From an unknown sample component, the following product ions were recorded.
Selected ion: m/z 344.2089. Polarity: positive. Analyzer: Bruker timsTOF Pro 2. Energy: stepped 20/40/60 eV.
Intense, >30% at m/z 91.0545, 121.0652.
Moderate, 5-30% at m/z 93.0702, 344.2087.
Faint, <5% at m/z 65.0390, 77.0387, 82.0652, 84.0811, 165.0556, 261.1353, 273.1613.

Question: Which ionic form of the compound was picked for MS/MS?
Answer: [M+H]+
Question: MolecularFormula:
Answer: C18H25N5O2
Question: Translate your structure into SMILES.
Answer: COc1ccccc1CN(C)C(=O)c1nnn(C2CCNCC2)c1C
Question: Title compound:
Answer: N-[(2-methoxyphenyl)methyl]-N,5-dimethyl-1-(piperidin-4-yl)-1H-1,2,3-triazole-4-carboxamide
